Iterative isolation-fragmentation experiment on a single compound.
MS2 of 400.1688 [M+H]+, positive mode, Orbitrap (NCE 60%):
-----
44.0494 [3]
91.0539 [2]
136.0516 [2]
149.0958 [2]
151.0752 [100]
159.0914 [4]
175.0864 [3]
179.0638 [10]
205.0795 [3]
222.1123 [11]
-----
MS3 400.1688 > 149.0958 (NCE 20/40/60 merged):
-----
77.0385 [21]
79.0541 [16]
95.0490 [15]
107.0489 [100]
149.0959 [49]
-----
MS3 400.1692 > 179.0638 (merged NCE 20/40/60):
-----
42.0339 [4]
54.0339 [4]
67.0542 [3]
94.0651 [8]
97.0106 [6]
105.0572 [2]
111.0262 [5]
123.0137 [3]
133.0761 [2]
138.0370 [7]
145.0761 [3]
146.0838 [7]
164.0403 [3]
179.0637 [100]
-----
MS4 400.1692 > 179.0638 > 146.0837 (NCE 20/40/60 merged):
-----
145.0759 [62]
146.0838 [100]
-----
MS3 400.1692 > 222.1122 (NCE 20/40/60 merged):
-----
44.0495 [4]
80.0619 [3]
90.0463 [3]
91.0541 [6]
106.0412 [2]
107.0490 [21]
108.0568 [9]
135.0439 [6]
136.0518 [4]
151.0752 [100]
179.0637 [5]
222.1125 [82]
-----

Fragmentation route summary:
C21H26N3O3S+ -(C12H15NO3)-> C9H11N2S+ -(HS)-> C9H10N2+
C21H26N3O3S+ -(C9H10N2S)-> C12H16NO3+
{"formula": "C21H25N3O3S", "smiles": "COc1ccc(CC(=O)NCCn2nc(C)c(-c3ccsc3)c2C)cc1OC"}
